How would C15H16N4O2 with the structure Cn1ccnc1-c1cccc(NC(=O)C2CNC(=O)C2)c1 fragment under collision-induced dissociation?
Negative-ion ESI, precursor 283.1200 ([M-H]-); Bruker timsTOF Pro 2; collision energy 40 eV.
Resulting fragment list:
abundant (>30%) at m/z 170.0723 [C10H8N3-],172.0880 [C10H10N3-].
less abundant (5-30%) at m/z 98.0248 [C4H4NO2-],157.0640,226.0984 [C13H12N3O-],254.0932 [C14H12N3O2-].
low abundance (<5%) at m/z 224.0818 [C13H10N3O-],253.0871 [C14H11N3O2-].
